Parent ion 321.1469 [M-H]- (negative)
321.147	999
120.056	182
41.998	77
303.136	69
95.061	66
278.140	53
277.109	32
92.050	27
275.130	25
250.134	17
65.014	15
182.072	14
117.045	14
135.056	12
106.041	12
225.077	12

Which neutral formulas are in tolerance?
C17H18N6O (-0.1 ppm), C9H20ClFN10 (-1.0 ppm), C14H24F2N2O2S (+4.7 ppm); 20 CHNOPSFCl formulas within 5 ppm
Which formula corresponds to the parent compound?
C17H18N6O
Formula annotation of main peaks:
303.136 C17H15N6-, 95.061 C5H7N2-, 41.998 CNO-
Total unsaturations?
12
Which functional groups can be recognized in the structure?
amide; aniline nitrogen; benzene ring; pyrazole; pyrimidine
Proposed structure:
Cc1cc(Nc2ccc(C(N)=O)cc2)nc(-n2nc(C)cc2C)n1
Which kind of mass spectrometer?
Orbitrap ID-X
Which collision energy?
NCE 20/60 merged
